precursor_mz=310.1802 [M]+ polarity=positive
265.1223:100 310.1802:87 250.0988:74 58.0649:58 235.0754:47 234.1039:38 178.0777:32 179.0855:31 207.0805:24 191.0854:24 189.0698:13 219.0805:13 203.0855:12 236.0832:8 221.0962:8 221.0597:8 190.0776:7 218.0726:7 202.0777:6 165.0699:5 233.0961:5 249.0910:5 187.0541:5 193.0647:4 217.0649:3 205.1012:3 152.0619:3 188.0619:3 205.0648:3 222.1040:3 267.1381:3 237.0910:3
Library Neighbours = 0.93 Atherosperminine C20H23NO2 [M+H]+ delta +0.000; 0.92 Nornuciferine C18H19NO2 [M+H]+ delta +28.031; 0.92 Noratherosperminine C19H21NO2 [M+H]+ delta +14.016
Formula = C20H24NO2+
Fragments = 265.1223 C18H17O2+, 250.0988 C17H14O2+, 58.0649 C3H8N+
Neutral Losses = C2H7N (dimethylamine or ethylamine) to 265.1223
Diagnostic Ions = 58.0649 = dimethyliminium
Name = N-Methylnuciferine
Smiles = COc1cc2c3c(c1OC)-c1ccccc1CC3[N+](C)(C)CC2
Instrument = Orbitrap ID-X, MSn scans merged into one pseudo-MS2
Collision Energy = merged NCE 20/30/40/60
